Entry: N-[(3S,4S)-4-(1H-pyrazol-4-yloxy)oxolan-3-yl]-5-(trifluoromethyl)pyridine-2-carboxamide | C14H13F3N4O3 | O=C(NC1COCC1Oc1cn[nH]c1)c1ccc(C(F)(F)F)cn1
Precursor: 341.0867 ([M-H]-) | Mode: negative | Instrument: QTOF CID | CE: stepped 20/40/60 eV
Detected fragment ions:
-----
82.018 24
151.051 11
189.028 24
194.057 9
231.039 11
311.076 9
341.087 100
-----
